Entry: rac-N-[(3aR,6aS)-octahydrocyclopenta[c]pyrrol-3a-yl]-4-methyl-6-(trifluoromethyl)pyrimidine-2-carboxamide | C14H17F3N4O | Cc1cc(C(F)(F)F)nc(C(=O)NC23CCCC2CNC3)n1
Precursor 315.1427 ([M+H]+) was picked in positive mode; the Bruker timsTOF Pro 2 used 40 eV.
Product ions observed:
      M/Z     Abund Annotation
=============================
   77.039        11     C6H5+
   79.055         5
   81.071        25     C6H9+
   91.055        11
   93.070        31
  108.082         3
  110.097       100   C7H12N+
  161.033        82 C6H4F3N2+
  179.044        10
  188.044         6 C7H5F3N3+
  189.028        30 C7H4F3N2O+
  206.054        42 C7H7F3N3O+
  207.038         3
  241.070         7 C10H8F3N4+
  242.079         6
  255.085         4 C11H10F3N4+
  280.107         7 C14H13F3N3+
  297.133        12 C14H16F3N4+
  298.118        32 C14H15F3N3O+
  315.143        13 C14H18F3N4O+
CCS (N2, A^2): 173.8
